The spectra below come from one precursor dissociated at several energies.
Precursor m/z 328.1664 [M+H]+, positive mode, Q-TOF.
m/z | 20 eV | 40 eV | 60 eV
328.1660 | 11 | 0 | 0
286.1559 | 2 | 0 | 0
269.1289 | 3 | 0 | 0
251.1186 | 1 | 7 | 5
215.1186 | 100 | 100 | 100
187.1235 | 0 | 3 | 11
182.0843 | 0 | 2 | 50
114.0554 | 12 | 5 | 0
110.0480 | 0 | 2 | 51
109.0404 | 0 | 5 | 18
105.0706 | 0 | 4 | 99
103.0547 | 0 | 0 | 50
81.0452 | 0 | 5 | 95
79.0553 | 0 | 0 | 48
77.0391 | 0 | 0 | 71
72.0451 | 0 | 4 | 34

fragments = 215.1186 C13H15N2O+, 187.1235 C12H15N2+, 182.0843 C12H10N2+, 114.0554 C5H8NO2+, 110.0480 C5H6N2O+, 109.0404 C5H5N2O+, 105.0706 C8H9+, 103.0547 C8H7+
formula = C18H21N3O3
smiles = CC(=O)NCCC(=O)Nc1cccnc1Oc1cccc(C)c1C
